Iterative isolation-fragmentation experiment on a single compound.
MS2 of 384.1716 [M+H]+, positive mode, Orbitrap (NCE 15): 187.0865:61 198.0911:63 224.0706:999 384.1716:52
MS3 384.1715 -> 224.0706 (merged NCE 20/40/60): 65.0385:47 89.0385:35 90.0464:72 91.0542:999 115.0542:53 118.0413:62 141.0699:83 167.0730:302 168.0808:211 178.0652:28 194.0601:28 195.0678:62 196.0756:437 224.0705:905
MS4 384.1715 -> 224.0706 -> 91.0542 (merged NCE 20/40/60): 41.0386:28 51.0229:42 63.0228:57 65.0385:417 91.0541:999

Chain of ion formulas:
C24H22N3O2+ -(C10H12N2)-> C14H10NO2+ -(C7H3NO2)-> C7H7+
formula	C24H21N3O2
class	Organoheterocyclic compounds > Indoles and derivatives > Indoles
smiles	O=C(NCCc1c[nH]c2ccccc12)c1cc2occc2n1Cc1ccccc1
